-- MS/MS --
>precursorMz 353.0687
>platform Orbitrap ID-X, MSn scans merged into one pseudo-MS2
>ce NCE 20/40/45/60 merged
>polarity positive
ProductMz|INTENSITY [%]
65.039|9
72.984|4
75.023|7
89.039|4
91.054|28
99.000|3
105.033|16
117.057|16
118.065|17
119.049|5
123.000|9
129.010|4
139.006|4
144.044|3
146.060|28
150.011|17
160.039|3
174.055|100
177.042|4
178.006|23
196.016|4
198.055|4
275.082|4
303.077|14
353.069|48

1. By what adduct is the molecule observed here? [M+H]+
2. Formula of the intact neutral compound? C19H13ClN2O3
3. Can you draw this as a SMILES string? Cn1c2c(c3cc(O)ccc31)C(=O)C(Nc1ccc(Cl)cc1)=CC2=O
4. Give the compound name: Antifungal agent 1
